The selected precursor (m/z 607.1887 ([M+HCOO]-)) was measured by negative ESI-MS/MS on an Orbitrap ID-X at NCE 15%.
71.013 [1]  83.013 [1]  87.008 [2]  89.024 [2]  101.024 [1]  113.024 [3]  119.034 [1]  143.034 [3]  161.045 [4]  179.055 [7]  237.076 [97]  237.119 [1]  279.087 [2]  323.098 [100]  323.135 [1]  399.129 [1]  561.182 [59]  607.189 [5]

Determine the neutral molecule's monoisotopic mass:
562.1898
Give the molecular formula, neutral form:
C24H34O15
Precursor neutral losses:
CH2O2 (formic acid from the adduct) to 561.182
Substructure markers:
113.024 = hexuronic-acid or hexose ring fragment
What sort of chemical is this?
Phenylpropanoids and polyketides / Cinnamic acids and derivatives
Identity:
Glomeratose A
Candidate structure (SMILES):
COc1cc(C=CC(=O)OC2C(O)C(CO)OC2(CO)OC2OC(CO)C(O)C(O)C2O)cc(OC)c1OC
Give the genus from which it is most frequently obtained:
Polygala
